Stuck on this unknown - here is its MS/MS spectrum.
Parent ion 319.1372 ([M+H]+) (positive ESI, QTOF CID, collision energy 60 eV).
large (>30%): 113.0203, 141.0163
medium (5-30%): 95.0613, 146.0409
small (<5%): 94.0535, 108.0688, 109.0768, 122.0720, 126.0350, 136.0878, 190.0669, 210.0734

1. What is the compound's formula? C16H16F2N4O
2. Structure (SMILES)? Cc1nccc(N2CCN(C(=O)c3cccc(F)c3F)CC2)n1
